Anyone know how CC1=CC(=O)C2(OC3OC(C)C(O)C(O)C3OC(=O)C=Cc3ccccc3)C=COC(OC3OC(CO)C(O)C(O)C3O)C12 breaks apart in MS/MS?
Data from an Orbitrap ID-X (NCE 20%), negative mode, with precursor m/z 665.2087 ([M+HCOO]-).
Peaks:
59.014(13),71.014(9),89.024(25),101.024(9),119.035(11),163.040(100),179.056(25),205.050(12)
